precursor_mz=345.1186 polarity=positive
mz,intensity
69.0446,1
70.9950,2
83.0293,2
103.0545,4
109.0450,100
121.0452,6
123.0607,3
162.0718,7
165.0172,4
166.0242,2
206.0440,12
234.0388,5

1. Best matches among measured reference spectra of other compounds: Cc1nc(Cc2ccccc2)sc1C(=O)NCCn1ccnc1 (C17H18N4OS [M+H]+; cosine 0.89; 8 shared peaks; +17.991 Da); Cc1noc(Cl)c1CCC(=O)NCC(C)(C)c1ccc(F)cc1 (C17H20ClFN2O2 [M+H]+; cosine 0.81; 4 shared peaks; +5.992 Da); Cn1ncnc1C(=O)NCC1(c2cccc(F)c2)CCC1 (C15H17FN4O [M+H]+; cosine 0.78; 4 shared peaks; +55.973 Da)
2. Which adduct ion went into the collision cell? [M+H]+
3. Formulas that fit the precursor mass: C17H17FN4OS (+1.8 ppm), C15H24Cl2F2O2 (-2.4 ppm), C10H22Cl2N6O3 (-5.0 ppm), C12H17F5N4S (+5.6 ppm); 78 CHNOPSFCl formulas within 10 ppm
4. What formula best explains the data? C17H17FN4OS
5. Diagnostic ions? 109.0450 = fluorobenzyl
6. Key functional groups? amide, benzene ring, imidazole, thiazole, aryl fluoride
7. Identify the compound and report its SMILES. Cc1nc(Cc2ccc(F)cc2)sc1C(=O)NCCn1ccnc1
8. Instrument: Bruker timsTOF Pro 2
9. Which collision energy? 60 eV
10. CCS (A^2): 189.4
